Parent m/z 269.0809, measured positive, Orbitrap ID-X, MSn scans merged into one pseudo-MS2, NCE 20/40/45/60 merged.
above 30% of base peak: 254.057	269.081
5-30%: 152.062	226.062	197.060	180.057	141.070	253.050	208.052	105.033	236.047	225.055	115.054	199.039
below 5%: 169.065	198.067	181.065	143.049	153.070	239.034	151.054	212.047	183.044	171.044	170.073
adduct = [M+H]+
neutral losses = CH3 (a methyl radical) to 254.057
formula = C16H12O4
np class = Polyketides > Polycyclic aromatic polyketides
name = Rubiadin 1-methyl ether
smiles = COc1c(C)c(O)cc2c1C(=O)c1ccccc1C2=O
reported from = Morinda lucida, Morinda citrifolia, Gynochthodes officinalis, Prismatomeris tetrandra, among others
